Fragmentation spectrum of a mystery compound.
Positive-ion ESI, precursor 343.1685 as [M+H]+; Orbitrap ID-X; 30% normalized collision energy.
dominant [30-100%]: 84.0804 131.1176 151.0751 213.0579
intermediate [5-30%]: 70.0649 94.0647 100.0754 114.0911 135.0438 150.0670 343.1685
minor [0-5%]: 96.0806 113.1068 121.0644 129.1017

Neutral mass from [M+H]+: 343.1685 - 1.0073 = 342.1612 Da.
Accurate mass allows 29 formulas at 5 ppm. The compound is C16H26N2O4S (-0.3 ppm, 5 rings plus double bonds).
Fragment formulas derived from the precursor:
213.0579 C10H13O3S+, loss of C6H14N2O
131.1176 C6H15N2O+, loss of C10H12O3S
114.0911 C6H12NO+, loss of C10H15NO3S
94.0647 C6H8N+, loss of C10H19NO4S
84.0804 C5H10N+, loss of C11H17NO4S
Substructure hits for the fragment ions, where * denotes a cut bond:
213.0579 *C(C)c1ccc(S(C)(=O)=O)c(OC)c1
131.1176 *NCC1(O)CCN(C)C1
114.0911 *CC1(O)CCN(C)C1
94.0647 *CC1(*)CCN(C)C1
In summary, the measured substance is COc1cc(C(C)NCC2(O)CCN(C)C2)ccc1S(C)(=O)=O, of composition C16H26N2O4S.
